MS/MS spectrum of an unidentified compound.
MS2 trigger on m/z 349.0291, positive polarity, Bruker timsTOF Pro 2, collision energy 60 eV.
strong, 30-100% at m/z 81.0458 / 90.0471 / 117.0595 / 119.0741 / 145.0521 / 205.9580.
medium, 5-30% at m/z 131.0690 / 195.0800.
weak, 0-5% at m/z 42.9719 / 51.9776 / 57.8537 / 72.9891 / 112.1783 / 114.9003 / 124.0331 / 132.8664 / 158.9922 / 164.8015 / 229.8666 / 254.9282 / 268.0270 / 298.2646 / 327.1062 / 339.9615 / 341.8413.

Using [M+H]+, the arithmetic 349.0291 - 1.0073 gives 348.0218 Da for M.
The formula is C14H13BrN4O2 (-1.0 ppm, RDBE 10).
Interpreting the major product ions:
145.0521 C7H5N4+, loss of C7H9BrO2
119.0741 C8H9N+, loss of C6H5BrN3O2
117.0595 C8H7N+, loss of C6H7BrN3O2
90.0471 C7H6+, loss of C7H8BrN4O2
81.0458 C4H5N2+, loss of C10H9BrN2O2
Which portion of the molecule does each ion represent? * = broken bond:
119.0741 *c1ccc2c(c1)N(*)CC2
117.0595 *c1ccc2c(c1)N(*)CC2
81.0458 *Cc1cc[nH]n1
On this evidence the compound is 2-(6-bromo-2,3-dihydro-1H-indol-1-yl)-2-oxo-N-[(1H-pyrazol-3-yl)methyl]acetamide (C14H13BrN4O2), SMILES O=C(NCc1cc[nH]n1)C(=O)N1CCc2ccc(Br)cc21.
